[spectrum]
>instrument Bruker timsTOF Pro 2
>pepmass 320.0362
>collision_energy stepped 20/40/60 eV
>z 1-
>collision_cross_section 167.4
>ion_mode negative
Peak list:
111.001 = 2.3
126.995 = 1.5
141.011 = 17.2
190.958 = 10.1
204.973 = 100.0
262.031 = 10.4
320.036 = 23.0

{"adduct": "[M-H]-", "neutral_mass": "321.0438", "candidate_formulas": "C12H16ClNO5S (-0.9 ppm), C12H9FN5O3P (+2.4 ppm), C13H11N3O5S (+4.8 ppm), C13H18Cl2NO2P (-5.4 ppm); 80 CHNOPSFCl formulas within 10 ppm", "formula": "C12H16ClNO5S", "smiles": "CCCN(CC(=O)O)S(=O)(=O)c1ccc(Cl)cc1OC"}
